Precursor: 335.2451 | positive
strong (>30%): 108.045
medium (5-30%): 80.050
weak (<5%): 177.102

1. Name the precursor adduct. [M+H]+
2. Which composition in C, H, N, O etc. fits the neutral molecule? C18H30N4O2
3. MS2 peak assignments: 108.045 C6H6NO+; 80.050 C5H6N+
4. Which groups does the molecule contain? amide, tertiary amine, piperidine
5. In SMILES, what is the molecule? C(=O)(CCN1CCC(NC(=O)c2cccn2C)CC1)NC(C)(C)C
6. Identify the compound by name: N-{1-[2-(tert-butylcarbamoyl)ethyl]piperidin-4-yl}-1-methyl-1H-pyrrole-2-carboxamide
7. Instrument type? Bruker timsTOF Pro 2
8. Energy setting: 60 eV
9. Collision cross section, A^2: 194.5
